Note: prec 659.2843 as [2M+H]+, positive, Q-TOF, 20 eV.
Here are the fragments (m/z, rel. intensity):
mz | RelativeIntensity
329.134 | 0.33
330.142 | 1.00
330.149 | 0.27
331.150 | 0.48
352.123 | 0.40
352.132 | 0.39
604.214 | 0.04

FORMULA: C17H19N3O4
